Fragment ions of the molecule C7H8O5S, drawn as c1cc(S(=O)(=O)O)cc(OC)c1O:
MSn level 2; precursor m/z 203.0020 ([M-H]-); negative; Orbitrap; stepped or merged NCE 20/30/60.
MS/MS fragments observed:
- ABUNDANT: 124.0161; 187.9778 [C6H4O5S-]; 203.0012 [C7H7O5S-]
- LESS ABUNDANT: 79.9570 [O3S-]; 123.0083
- LOW ABUNDANCE: 95.0134
